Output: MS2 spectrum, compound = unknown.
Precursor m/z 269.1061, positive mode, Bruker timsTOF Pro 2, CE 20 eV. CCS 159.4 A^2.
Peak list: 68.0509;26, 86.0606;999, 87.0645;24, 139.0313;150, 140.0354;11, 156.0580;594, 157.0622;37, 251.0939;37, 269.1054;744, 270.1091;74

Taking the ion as [M+H]+, the neutral mass is 269.1061 - 1.0073 = 268.0988 Da.
Elemental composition C13H17ClN2O2 (+3.6 ppm, RDBE 6), picked from 24 formulas within 10 ppm.
My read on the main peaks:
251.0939 C13H16ClN2O+, loss of water (H2O)
156.0580 C8H11ClN+, loss of C5H7NO2
139.0313 C8H8Cl+, loss of C5H10N2O2
86.0606 C4H8NO+, loss of C9H10ClNO
Pieces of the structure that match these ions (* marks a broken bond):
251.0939 *C1CNC(C(=O)NCCc2ccccc2Cl)C1
156.0580 *NCCc1ccccc1Cl
139.0313 *CCc1ccccc1Cl
86.0606 *C1CC(O)CN1
Taken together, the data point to N-[2-(2-chlorophenyl)ethyl]-4-hydroxypyrrolidine-2-carboxamide (C13H17ClN2O2; O=C(NCCc1ccccc1Cl)C1CC(O)CN1).
